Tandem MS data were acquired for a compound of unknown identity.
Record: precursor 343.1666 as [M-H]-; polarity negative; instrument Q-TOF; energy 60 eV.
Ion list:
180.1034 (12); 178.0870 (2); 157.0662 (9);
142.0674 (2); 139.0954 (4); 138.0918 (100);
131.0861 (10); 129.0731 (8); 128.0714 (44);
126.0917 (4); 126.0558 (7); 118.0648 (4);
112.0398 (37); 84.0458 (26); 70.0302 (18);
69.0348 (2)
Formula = C19H24N2O4
Groups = carboxylic acid; amide; lactam; benzene ring; piperidine
Name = 1-(1-methyl-6-oxo-2-phenylpiperidine-3-carbonyl)piperidine-3-carboxylic acid
Smiles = CN1C(=O)CCC(C(=O)N2CCCC(C(=O)O)C2)C1c1ccccc1
